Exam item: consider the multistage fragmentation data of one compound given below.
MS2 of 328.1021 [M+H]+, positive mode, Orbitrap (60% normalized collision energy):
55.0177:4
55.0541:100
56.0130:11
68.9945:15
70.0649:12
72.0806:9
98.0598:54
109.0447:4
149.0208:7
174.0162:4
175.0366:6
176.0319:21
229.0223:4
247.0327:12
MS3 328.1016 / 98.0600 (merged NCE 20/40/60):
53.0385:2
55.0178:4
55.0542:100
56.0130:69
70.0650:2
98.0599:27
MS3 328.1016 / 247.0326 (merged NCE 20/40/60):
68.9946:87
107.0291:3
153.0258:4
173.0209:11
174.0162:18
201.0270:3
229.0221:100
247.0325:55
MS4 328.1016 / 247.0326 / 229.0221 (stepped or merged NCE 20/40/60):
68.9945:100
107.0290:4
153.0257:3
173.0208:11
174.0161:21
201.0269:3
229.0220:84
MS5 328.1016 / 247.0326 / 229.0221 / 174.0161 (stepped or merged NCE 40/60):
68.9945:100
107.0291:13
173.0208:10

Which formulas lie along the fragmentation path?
C13H13F3N5O2+, minus C8H5F3N4O gives C5H8NO+
formula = C13H12F3N5O2
smiles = O=C(c1nnn(-c2ccc(OC(F)(F)F)cc2)n1)N1CCCC1
